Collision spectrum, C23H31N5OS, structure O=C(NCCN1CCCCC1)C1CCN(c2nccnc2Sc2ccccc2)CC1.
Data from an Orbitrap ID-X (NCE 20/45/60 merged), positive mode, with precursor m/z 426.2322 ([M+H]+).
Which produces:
+++, above 30% of base peak: 112.0752	426.2318
++, 5-30%: 94.0647	138.0909	216.0588	245.0354	280.0905	341.1427
